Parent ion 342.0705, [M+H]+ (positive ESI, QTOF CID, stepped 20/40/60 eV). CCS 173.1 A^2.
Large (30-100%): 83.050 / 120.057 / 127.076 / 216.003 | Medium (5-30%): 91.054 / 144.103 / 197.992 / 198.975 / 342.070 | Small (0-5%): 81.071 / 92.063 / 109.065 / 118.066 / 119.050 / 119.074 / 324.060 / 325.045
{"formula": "C15H20BrNO3", "smiles": "O=C(CC1CCOCC1)NC(CO)c1cccc(Br)c1", "name": "N-[1-(3-bromophenyl)-2-hydroxyethyl]-2-(oxan-4-yl)acetamide"}
